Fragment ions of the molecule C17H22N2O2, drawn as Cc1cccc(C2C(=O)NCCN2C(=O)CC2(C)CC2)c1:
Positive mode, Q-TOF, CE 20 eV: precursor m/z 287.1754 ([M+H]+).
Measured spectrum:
strong, >30%: [140.107 [C8H14NO+], 189.103 [C11H13N2O+], 199.087 [C12H11N2O+], 217.098 [C12H13N2O2+], 259.181 [C16H23N2O+], 287.176 [C17H23N2O2+]]
medium, 5-30%: [97.065 [C6H9O+], 99.056 [C4H7N2O+], 120.083 [C8H10N+], 127.086 [C6H11N2O+], 163.124 [C10H15N2+], 191.118 [C11H15N2O+], 195.114 [C10H15N2O2+]]
weak, <5%: [69.070 [C5H9+], 146.063, 190.098, 241.171 [C16H21N2+]]
Collision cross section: 171.0
